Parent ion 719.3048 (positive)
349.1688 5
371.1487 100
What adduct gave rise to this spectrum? [2M+Na]+
Q: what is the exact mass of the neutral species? 348.1586
Formula: C20H20N4O2
Which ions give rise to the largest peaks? 371.1487 C20H20N4NaO2+
Instrument: Bruker timsTOF Pro 2
Energy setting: 20 eV
Collision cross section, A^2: 275.6
